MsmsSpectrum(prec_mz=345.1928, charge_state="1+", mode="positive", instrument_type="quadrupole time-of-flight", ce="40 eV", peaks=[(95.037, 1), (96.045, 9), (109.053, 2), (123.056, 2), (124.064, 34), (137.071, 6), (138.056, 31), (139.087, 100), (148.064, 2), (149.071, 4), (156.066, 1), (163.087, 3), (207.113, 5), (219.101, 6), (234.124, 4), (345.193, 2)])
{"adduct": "[M+H]+", "formula": "C18H24N4O3", "smiles": "C1C(Oc2cccnc2N(C)C)CCN1C(=O)c1cc(C(C)C)on1", "name": "N,N-dimethyl-3-({1-[5-(propan-2-yl)-1,2-oxazole-3-carbonyl]pyrrolidin-3-yl}oxy)pyridin-2-amine"}
